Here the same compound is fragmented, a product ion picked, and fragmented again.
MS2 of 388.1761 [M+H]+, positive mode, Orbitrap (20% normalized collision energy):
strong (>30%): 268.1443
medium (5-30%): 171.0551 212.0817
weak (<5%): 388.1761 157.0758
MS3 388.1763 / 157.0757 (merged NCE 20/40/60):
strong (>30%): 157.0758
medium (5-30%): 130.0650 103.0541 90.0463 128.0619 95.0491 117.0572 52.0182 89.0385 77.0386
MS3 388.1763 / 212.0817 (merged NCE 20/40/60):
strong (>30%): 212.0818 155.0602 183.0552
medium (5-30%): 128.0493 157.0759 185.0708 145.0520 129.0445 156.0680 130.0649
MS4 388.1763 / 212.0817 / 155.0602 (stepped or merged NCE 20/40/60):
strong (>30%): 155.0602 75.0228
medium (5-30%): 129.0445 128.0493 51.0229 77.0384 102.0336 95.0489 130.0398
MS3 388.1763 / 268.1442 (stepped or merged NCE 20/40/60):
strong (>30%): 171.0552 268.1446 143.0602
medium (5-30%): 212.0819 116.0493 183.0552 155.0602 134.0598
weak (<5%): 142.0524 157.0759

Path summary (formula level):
C22H22N5O2+, minus C12H13N3O2 gives C10H9N2+
C22H22N5O2+, minus C10H12N2O gives C12H10N3O+, minus C2H3NO gives C10H7N2+
C22H22N5O2+, minus C6H4N2O gives C16H18N3O+
- Give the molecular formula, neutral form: C22H21N5O2
- Output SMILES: N#Cc1ccnc(OCC2CCCN(C(=O)c3cccc(-n4cccn4)c3)C2)c1
